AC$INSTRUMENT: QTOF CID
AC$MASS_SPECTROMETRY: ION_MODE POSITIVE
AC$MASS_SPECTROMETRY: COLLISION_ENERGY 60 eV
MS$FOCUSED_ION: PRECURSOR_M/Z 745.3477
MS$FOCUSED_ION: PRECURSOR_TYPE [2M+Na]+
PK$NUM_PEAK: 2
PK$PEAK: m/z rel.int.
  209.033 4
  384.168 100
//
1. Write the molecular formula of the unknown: C22H23N3O2
2. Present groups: amide; benzene ring; pyrazole
3. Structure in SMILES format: O=C(c1nn(-c2ccccc2)cc1O)N1CCCC(c2ccccc2)CC1
4. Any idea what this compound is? 1-phenyl-3-(4-phenylazepane-1-carbonyl)-1H-pyrazol-4-ol
